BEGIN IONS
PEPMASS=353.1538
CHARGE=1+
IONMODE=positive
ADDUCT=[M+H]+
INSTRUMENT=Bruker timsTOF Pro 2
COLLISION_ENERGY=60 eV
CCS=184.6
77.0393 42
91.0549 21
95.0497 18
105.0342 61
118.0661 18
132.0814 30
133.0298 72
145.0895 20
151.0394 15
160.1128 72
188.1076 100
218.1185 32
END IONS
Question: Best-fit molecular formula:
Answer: C17H24N2O4S
Question: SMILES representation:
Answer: COc1ccc(C(=O)N2CCCCC2)cc1S(=O)(=O)N1CCCC1
